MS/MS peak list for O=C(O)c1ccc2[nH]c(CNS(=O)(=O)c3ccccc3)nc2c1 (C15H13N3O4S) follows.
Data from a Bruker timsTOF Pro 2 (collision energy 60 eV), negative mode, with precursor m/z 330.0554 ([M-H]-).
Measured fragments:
  78.9738/215
  79.9820/178
  92.0510/1000
  93.0348/45
  115.0300/30
  117.0455/58
  129.0455/165
  156.0124/582
CCS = 169.3
